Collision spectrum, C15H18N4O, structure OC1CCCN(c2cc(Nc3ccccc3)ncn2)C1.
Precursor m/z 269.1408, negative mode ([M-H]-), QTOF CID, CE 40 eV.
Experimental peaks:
116.051:11 170.072:5[C10H8N3-] 182.073:8[C11H8N3-] 183.065:3 197.083:24[C11H9N4-] 199.098:100[C11H11N4-] 200.107:4 213.111:3 223.098:6[C13H11N4-] 251.129:4[C15H15N4-] 269.142:4[C15H17N4O-]
CCS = 169.6
